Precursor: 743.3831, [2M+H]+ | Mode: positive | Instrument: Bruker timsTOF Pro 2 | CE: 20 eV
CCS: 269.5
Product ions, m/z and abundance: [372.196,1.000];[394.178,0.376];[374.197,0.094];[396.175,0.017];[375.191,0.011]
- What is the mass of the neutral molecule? 371.1879
- Anyone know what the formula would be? C17H29N3O4S
- Precursor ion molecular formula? C34H59N6O8S2+
